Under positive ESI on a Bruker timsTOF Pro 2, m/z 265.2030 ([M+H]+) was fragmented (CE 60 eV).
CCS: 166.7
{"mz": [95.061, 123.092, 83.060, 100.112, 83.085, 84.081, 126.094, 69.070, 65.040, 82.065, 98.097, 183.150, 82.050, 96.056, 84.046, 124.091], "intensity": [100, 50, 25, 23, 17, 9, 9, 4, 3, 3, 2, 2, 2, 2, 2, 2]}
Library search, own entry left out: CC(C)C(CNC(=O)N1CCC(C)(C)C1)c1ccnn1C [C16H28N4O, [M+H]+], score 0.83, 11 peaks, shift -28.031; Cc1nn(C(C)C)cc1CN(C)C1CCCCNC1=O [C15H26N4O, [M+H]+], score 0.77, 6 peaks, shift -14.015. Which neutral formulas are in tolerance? C11H25FN4O2 (-1.6 ppm), C14H24N4O (+2.7 ppm), C12H29N2O2P (-3.6 ppm), C13H28O5 (+7.8 ppm), C7H21FN10 (+8.5 ppm); 6 CHNOPSFCl formulas within 10 ppm. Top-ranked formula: C14H24N4O. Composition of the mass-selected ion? C14H25N4O+. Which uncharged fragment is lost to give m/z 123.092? C7H14N2O. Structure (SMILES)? CC1(C)CCN(C(=O)NCCCn2cc(C)cn2)C1. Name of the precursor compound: 3,3-dimethyl-N-[3-(4-methyl-1H-pyrazol-1-yl)propyl]pyrrolidine-1-carboxamide.
